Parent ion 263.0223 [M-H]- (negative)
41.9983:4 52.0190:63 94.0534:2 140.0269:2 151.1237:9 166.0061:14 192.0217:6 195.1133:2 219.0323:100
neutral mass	264.0302
candidate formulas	C8H13ClF3O2P (+0.7 ppm), C8H7F3N4OS (+1.2 ppm), C10H11ClF2N2S (-1.4 ppm), C12H9ClN2O3 (-2.2 ppm); 19 CHNOPSFCl formulas within 5 ppm
formula	C12H9ClN2O3
precursor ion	C12H8ClN2O3-
smiles	Cc1ccc(-n2nc(C(=O)O)ccc2=O)cc1Cl
instrument	Orbitrap ID-X, MSn scans merged into one pseudo-MS2
collision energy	stepped or merged NCE 15/20/40/60
